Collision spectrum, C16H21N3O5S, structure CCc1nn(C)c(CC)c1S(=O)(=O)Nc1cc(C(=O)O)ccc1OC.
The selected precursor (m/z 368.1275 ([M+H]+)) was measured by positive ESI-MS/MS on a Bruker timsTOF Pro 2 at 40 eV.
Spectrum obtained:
70.0657:13 / 109.0765:14 / 120.0447:8 / 121.0527:23 / 123.0920:7 / 137.1079:100 / 150.0555:21 / 152.0346:29 / 155.0641:6 / 167.0585:25 / 201.0699:38 / 212.0019:9
CCS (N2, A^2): 180.6
